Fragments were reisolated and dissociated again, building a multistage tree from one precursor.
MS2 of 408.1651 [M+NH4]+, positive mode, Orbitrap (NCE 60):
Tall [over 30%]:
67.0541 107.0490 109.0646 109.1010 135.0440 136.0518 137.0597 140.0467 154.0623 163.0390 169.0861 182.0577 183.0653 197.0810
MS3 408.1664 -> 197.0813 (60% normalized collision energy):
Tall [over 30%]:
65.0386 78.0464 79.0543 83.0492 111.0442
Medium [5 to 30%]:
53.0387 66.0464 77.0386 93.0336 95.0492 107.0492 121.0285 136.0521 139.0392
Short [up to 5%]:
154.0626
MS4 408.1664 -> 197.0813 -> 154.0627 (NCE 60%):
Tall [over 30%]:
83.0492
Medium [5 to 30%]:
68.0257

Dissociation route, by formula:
C20H26NO8+ -(C10H13NO4)-> C10H13O4+ -(C2H3O)-> C8H10O3+
Question: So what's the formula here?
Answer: C20H22O8
Question: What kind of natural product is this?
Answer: Shikimates and Phenylpropanoids > Lignans
Question: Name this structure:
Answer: Abruquinone b
Question: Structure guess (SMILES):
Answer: COC1=C(OC)C(=O)C(C2COc3c(cc(OC)c(OC)c3OC)C2)=CC1=O
